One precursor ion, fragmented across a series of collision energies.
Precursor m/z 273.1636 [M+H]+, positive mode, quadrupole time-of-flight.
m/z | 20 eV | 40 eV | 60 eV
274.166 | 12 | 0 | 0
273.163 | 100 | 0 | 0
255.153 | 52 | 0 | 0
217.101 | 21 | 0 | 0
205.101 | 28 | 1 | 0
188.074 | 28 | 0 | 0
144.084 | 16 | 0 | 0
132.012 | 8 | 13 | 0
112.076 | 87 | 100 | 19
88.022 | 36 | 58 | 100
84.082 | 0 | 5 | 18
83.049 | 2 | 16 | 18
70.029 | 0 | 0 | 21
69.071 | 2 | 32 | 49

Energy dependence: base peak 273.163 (C13H25N2O2S+) at low CE -> 88.022 (C3H6NS+) at high CE.
fragments	255.153 C13H23N2OS+; 217.101 C9H17N2O2S+; 205.101 C8H17N2O2S+; 188.074 C8H14NO2S+; 144.084 C7H14NS+; 132.012 C4H6NO2S+; 112.076 C6H10NO+; 88.022 C3H6NS+
formula	C13H24N2O2S
smiles	CC1CCN(C(=O)N2CCS(=O)C(C)(C)CC2)C1
